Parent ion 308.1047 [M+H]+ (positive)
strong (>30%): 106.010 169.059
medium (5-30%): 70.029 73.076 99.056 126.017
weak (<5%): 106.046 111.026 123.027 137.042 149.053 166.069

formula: C12H16F3N3OS
fragments: 169.059 C5H8F3N2O+, 126.017 C3H3F3NO+, 106.010 C3H2F2NO+, 99.056 C4H7N2O+, 73.076 C3H9N2+
smiles: C1c2ccsc2CCN1CCNC(=O)NCC(F)(F)F
instrument: Bruker timsTOF Pro 2
collision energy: 60 eV
ccs: 165.1
